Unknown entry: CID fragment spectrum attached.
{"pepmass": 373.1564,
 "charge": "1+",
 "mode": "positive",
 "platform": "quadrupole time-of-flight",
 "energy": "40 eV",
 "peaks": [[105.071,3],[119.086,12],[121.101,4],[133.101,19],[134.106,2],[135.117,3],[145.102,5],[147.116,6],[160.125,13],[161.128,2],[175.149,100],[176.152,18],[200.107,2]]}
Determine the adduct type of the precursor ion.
[M+Na]+
Monoisotopic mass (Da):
350.1664
m/z 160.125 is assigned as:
C12H16+
What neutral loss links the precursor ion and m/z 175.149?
C5H7N2NaO3S
Predicted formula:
C18H26N2O3S
Which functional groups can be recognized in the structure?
benzene ring
SMILES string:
Cc1nnc(C(C)S(=O)(=O)Cc2c(C)cc(C(C)(C)C)cc2C)o1
